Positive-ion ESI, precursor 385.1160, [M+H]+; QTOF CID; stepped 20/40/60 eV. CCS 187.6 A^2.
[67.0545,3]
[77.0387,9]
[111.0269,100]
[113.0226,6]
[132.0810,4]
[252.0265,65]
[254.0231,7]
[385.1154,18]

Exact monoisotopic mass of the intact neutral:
384.1079
Based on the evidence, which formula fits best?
C19H20N4OS2
Which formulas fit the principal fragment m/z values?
252.0265 C10H10N3OS2+; 132.0810 C9H10N+; 111.0269 C6H7S+; 77.0387 C6H5+
Propose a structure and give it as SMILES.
c12ccccc1CN(C(=O)CSc1nncn1CCc1cccs1)CC2
